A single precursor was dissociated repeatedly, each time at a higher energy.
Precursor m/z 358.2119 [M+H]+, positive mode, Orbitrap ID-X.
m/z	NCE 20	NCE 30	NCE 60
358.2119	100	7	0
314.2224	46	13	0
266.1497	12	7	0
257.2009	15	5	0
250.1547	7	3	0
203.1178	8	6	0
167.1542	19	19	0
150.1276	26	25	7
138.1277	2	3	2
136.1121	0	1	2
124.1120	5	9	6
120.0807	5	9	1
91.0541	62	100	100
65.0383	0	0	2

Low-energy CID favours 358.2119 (C20H28N3O3+), whereas high-energy CID favours 91.0541 (C7H7+).
Give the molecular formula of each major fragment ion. 314.2224 C19H28N3O+; 266.1497 C13H20N3O3+; 167.1542 C10H19N2+; 150.1276 C10H16N+; 91.0541 C7H7+
State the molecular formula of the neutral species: C20H27N3O3
Resolved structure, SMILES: O=C(NCC(=O)N1CC(N2CC3CCCC3C2)C1)OCc1ccccc1
